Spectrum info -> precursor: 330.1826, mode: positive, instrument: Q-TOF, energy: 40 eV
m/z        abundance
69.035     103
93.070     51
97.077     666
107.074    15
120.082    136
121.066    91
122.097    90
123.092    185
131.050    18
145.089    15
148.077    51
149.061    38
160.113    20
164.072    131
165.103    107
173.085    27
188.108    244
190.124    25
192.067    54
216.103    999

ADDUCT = [M+H]+
FORMULA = C18H23N3O3
GROUPS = carboxylic acid; amide; benzene ring; pyrazole
SMILES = Cc1cc(C)n(C(C)CC(=O)Nc2cc(C(=O)O)c(C)cc2C)n1
NAME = 5-[3-(3,5-dimethyl-1H-pyrazol-1-yl)butanamido]-2,4-dimethylbenzoic acid
